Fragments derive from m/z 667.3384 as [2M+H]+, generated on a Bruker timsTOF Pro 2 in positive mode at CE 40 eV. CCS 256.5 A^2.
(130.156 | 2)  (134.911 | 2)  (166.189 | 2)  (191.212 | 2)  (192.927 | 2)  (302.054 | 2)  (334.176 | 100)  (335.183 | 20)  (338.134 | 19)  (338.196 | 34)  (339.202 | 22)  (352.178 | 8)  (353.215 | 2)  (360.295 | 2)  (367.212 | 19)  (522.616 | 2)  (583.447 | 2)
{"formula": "C18H21F2N3O", "rdbe": "9", "groups": "amide; benzene ring; pyrrolidine; pyrazole; aryl fluoride", "name": "1-[3-(2,6-difluorophenyl)pyrrolidin-1-yl]-2-(3,5-dimethyl-1H-pyrazol-4-yl)propan-1-one", "smiles": "Cc1n[nH]c(C)c1C(C)C(=O)N1CCC(c2c(F)cccc2F)C1"}
